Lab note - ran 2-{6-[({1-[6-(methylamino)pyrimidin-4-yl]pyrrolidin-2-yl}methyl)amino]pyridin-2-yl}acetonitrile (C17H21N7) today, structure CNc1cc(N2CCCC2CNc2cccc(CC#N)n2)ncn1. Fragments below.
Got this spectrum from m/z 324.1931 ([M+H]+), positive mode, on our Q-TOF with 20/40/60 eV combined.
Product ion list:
BEGIN PEAKS
81.0445,120 (C4H5N2+)
84.0808,24 (C5H10N+)
108.0556,25 (C5H6N3+)
109.0634,25 (C5H7N3+)
117.0453,21 (C7H5N2+)
123.0781,23 (C6H9N3+)
135.0664,31 (C6H7N4+)
137.0827,196 (C6H9N4+)
146.0719,37 (C8H8N3+)
149.0825,72 (C7H9N4+)
150.0912,46 (C7H10N4+)
163.0981,215 (C8H11N4+)
164.1188,23 (C9H14N3+)
172.0874,28 (C10H10N3+)
191.1295,785 (C10H15N4+)
200.1181,24 (C12H14N3+)
280.1562,34 (C16H18N5+)
324.1933,999 (C17H22N7+)
END PEAKS
CCS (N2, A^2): 175.7
